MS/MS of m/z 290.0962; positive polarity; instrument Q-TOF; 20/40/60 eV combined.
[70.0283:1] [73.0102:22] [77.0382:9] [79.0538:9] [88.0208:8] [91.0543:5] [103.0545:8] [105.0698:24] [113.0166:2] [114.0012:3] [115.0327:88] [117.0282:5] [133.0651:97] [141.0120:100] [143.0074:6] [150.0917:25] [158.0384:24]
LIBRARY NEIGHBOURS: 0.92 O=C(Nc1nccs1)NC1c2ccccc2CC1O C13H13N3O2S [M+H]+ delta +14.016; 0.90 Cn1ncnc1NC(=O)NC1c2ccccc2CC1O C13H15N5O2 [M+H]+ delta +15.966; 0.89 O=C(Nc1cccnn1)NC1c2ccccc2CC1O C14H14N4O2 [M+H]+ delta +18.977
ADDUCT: [M+H]+
NEUTRAL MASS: 289.0885
FORMULA: C14H15N3O2S
PRECURSOR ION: C14H16N3O2S+
FRAGMENTS: 158.0384 C5H8N3OS+, 150.0917 C9H12NO+, 141.0120 C5H5N2OS+, 133.0651 C9H9O+, 115.0327 C4H7N2S+
DIAGNOSTIC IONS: 91.0543 = benzyl/tropylium, 77.0382 = phenyl
SMILES: c12ccccc1C(NC(=O)Nc1ncc(C)s1)C(O)C2
